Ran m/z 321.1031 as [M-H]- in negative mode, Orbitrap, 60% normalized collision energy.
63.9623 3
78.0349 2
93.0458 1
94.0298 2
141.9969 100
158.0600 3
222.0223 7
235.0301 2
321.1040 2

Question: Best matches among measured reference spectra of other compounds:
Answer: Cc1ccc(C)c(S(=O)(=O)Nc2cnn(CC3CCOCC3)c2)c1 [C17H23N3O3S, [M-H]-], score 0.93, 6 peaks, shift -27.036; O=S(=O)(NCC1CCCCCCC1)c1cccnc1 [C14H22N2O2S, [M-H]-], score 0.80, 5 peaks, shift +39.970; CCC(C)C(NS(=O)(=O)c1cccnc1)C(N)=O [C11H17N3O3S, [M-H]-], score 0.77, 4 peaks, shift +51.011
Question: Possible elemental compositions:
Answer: C14H18N4O3S (+1.3 ppm), C9H13F3N8O2 (-3.0 ppm), C10H22F3N2O2PS (+3.7 ppm), C11H16F6N2O2 (-3.8 ppm); 28 CHNOPSFCl formulas within 5 ppm
Question: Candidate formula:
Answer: C14H18N4O3S
Question: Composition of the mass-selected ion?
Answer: C14H17N4O3S-
Question: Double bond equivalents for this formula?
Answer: 8
Question: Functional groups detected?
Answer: sulfonamide; pyridine; pyrazole
Question: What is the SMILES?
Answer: O=S(=O)(Nc1cnn(CC2CCCCO2)c1)c1cccnc1
